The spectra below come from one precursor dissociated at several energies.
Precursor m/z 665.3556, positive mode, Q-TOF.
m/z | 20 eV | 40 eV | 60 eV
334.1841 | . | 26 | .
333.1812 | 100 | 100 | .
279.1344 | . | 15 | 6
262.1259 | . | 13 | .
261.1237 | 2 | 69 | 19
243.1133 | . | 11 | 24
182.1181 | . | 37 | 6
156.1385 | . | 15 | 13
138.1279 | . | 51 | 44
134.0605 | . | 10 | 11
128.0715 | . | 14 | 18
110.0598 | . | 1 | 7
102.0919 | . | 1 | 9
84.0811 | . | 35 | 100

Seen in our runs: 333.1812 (C18H25N2O4+) tops the low-energy scan, 84.0811 (C5H10N+) tops the high-energy scan.
{"adduct": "[2M+H]+", "fragments": "333.1812 C18H25N2O4+; 279.1344 C14H19N2O4+; 261.1237 C14H17N2O3+; 243.1133 C14H15N2O2+; 182.1181 C10H16NO2+; 156.1385 C9H18NO+; 138.1279 C9H16N+; 134.0605 C8H8NO+", "formula": "C18H24N2O4", "smiles": "O=C(O)c1cccc(CNC(=O)N2CCC(OC3CCC3)CC2)c1"}
